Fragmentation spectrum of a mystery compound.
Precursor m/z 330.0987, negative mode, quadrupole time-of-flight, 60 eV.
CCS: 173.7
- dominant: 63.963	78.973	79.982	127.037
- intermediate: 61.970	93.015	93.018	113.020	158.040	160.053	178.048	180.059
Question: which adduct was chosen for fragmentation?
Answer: [M-H]-
Question: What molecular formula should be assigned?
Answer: C15H19F2NO3S
Question: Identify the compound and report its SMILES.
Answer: Fc1cc(F)c2c(c1)C(NS(=O)(=O)CC1CCCO1)CCC2
